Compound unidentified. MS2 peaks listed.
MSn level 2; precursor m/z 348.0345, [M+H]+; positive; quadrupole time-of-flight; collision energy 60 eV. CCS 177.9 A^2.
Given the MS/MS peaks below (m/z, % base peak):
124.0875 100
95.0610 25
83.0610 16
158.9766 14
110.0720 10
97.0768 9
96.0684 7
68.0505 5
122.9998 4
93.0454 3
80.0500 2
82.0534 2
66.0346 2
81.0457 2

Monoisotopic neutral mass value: 347.0262
Annotated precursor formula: C13H16Cl2N3O2S+
Assign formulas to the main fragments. 158.9766 C7H5Cl2+, 124.0875 C6H10N3+, 122.9998 C7H4Cl+, 110.0720 C5H8N3+, 97.0768 C5H9N2+, 96.0684 C5H8N2+, 95.0610 C5H7N2+, 83.0610 C4H7N2+
Assign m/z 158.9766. C7H5Cl2+
To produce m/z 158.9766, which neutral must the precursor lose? C6H11N3O2S
Suggest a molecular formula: C13H15Cl2N3O2S
Compute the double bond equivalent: 7
Contained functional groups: sulfonamide, benzene ring, pyrazole, aryl chloride
Molecular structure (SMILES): CN(Cc1cnn(C)c1)S(=O)(=O)Cc1c(Cl)cccc1Cl
